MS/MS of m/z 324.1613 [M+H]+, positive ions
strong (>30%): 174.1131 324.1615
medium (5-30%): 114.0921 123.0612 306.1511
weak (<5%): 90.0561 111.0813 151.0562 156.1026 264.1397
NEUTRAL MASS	323.1533
CANDIDATE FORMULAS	C17H22FNO4 (+2.3 ppm), C20H21NO3 (+5.8 ppm), C8H21F4N7S (+7.7 ppm), C15H21F4NO2 (+9.8 ppm); 31 CHNOPSFCl formulas within 10 ppm
FORMULA	C17H22FNO4
SMILES	O=C(O)CCN(CC1CCCO1)C(=O)CCc1ccccc1F
INSTRUMENT	Bruker timsTOF Pro 2
COLLISION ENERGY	20 eV
CCS	169.8
